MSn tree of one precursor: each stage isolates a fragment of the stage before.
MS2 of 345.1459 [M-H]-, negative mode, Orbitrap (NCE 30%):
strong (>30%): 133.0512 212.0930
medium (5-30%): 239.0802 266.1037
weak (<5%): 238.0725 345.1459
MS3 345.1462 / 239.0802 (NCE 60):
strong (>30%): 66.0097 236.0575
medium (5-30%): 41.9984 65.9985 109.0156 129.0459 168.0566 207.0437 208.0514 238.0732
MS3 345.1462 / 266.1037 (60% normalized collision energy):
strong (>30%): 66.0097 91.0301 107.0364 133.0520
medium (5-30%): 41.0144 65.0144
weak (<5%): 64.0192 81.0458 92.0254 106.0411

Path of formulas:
C19H17N6O-, minus C7H8N gives C12H9N5O-
C19H17N6O-, minus C5H5N gives C14H12N5O-
Q: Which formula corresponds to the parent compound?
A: C19H18N6O
Q: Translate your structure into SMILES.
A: N(C(=O)C1=C(C)Nc2ncnn2C1c1cccnc1)c1ccccc1C
